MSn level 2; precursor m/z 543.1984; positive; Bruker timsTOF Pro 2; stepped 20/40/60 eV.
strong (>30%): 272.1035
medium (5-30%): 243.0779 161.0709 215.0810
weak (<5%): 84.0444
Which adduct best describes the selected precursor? [2M+H]+. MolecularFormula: C14H13N3O3. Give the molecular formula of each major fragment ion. 272.1035 C14H14N3O3+; 243.0779 C13H11N2O3+; 161.0709 C9H9N2O+. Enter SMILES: O=C1CC(C(=O)Nc2ccc(-c3cnco3)cc2)CN1.
